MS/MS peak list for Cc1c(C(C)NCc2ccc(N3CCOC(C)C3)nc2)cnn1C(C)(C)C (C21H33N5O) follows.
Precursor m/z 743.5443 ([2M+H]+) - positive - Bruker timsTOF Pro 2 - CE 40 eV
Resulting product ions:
109.078, 5%;
165.139, 26% (C10H17N2+);
191.119, 8% (C11H15N2O+);
208.145, 4% (C11H18N3O+);
316.214, 23% (C17H26N5O+);
372.276, 100% (C21H34N5O+)
Collision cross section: 274.8
